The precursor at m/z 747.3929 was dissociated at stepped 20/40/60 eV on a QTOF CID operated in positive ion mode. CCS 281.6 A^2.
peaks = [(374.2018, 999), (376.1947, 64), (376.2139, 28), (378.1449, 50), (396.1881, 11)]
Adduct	[2M+H]+
Formula	C19H27N5OS
Fragments	374.2018 C19H28N5OS+
